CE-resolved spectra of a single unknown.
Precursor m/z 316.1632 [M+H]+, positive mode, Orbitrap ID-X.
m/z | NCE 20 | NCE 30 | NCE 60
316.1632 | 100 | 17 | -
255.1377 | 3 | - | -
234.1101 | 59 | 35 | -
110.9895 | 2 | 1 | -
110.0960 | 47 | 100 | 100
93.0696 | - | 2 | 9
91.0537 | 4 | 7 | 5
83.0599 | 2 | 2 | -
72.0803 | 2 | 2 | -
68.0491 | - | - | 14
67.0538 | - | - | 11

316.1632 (C15H21F3N3O+) dominates at low energy and 110.0960 (C7H12N+) at high energy.
{"formula": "C15H20F3N3O", "smiles": "n1cc(C)cn1C1CC2CCC(C1)N2C(=O)CCC(F)(F)F"}
